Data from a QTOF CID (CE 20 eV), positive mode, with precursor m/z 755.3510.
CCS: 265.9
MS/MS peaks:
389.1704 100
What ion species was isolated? [2M+Na]+. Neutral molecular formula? C19H22N6O2. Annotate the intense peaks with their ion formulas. 389.1704 C19H22N6NaO2+.
